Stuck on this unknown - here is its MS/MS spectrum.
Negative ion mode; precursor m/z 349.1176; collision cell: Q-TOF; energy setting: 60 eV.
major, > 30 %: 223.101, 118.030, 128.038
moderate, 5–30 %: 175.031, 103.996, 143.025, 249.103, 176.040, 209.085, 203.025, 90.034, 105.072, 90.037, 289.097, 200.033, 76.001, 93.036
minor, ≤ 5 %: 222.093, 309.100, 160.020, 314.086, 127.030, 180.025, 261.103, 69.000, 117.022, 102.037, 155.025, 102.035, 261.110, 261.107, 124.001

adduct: [M-H]-
neutral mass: 350.1242
fragments: 249.103 C16H13N2O-, 209.085 C14H11NO-, 175.031 C9H4FN2O-, 143.025 C8H3N2O-, 128.038 C8H4N2-, 103.996 C3F2NO-, 90.037 C3H5FNO-, 90.034 C6H4N-
formula: C18H17F3N2O2
rdbe: 10
groups: amide, benzene ring, trifluoromethyl
smiles: CCc1ccc(C(=O)Nc2ccc(C(=O)NCC(F)(F)F)cc2)cc1
